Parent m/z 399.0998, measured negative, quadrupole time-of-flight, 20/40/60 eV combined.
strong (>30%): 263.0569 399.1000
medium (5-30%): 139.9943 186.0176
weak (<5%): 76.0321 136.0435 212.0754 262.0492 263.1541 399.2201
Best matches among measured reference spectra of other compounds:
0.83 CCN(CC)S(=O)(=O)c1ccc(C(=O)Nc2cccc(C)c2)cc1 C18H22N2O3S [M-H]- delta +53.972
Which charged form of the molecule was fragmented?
[M-H]-
Monoisotopic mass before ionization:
400.1068
Which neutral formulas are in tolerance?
C18H19F3N2O3S (+0.6 ppm), C14H23F6O2PS (+2.5 ppm), C19H12N8O3 (+9.6 ppm); 198 CHNOPSFCl formulas within 10 ppm
Give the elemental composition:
C18H19F3N2O3S
Top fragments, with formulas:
212.0754 C10H14NO2S-, 186.0176 C8H3F3NO-, 76.0321 C6H4-
Which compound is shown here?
4-(diethylsulfamoyl)-N-[3-(trifluoromethyl)phenyl]benzamide
Which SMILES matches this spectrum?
CCN(CC)S(=O)(=O)c1ccc(C(=O)Nc2cccc(C(F)(F)F)c2)cc1
